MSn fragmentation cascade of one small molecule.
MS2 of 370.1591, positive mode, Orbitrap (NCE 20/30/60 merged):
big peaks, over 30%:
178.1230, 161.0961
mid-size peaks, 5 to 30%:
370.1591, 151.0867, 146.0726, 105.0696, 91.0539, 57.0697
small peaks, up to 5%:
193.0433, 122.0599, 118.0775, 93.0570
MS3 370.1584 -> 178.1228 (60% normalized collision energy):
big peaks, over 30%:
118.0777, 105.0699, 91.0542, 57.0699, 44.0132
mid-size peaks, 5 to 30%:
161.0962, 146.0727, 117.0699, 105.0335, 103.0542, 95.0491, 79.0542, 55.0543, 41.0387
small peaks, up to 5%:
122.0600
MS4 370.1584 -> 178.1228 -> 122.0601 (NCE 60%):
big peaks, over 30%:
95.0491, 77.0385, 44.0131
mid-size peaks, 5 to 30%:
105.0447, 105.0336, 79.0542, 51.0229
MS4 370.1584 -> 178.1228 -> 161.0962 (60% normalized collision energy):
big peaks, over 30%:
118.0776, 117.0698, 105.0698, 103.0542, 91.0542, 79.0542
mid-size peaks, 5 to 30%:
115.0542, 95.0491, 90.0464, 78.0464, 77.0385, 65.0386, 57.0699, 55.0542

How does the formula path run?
C20H24N3O2S+ -(C9H8N2OS)-> C11H16NO+ -(C4H8)-> C7H8NO+
C20H24N3O2S+ -(C9H8N2OS)-> C11H16NO+ -(H3N)-> C11H13O+
State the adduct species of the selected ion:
[M+H]+
Write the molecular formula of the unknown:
C20H23N3O2S
Based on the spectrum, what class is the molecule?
Benzene and substituted derivatives / N-phenylthioureas
Identify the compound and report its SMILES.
CC(=O)Nc1ccc(NC(=S)NC(=O)c2ccc(C(C)(C)C)cc2)cc1
Molecule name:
Tenovin-1
